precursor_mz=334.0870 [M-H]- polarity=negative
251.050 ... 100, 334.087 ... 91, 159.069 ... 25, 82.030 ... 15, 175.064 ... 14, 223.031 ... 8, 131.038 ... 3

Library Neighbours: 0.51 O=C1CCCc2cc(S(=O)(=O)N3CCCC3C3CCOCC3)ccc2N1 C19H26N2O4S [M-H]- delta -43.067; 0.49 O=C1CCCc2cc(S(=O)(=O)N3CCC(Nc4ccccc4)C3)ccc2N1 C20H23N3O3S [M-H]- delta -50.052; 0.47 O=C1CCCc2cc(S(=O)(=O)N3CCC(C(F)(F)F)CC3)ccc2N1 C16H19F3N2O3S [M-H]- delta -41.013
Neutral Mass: 335.0940
Candidate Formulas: C15H17N3O4S (+0.9 ppm), C11H20ClF2NO6 (-1.3 ppm), C8H23ClN5O3PS (-1.5 ppm), C17H19Cl2N3 (-4.0 ppm), C11H13N9O2S (+8.9 ppm); 75 CHNOPSFCl formulas within 10 ppm
Formula: C15H17N3O4S
Smiles: Cc1cnc(CNS(=O)(=O)c2ccc3c(c2)CCCC(=O)N3)o1
Instrument: Bruker timsTOF Pro 2
Collision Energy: 20/40/60 eV combined
Ccs: 178.6
